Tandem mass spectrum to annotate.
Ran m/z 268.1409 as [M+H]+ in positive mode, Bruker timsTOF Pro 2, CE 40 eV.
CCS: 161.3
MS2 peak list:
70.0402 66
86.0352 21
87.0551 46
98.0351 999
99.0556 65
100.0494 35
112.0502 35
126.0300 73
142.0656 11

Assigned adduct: [M+H]+. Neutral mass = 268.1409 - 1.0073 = 267.1336 Da.
Mass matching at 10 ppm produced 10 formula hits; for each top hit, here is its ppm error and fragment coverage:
C11H17N5O3 +1.8 ppm, 99%
C9H19F2N5S +2.6 ppm, 19%
C9H22N3O4P -4.4 ppm, 18%
C9H14FN9 -7.5 ppm, 95%
C11H17F4N3 -8.4 ppm, 81%
Result: C11H17N5O3 explains the most MS/MS signal at +1.8 ppm, RDBE 6.
Diagnostic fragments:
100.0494 C3H6N3O+, loss of C8H12N2O2
99.0556 C4H7N2O+, loss of C7H11N3O2
98.0351 C3H4N3O+, loss of C8H14N2O2
87.0551 C3H7N2O+, loss of C8H11N3O2
70.0402 C2H4N3+, loss of C9H14N2O3
Likely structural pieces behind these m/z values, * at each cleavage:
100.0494 *Cn1cnn(*)c1=O
99.0556 *Cc1noc(C*)n1
98.0351 *Cn1cnn(*)c1=O
Hence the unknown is COCc1noc(Cn2cnn(C(C)(C)C)c2=O)n1, corresponding to C11H17N5O3.
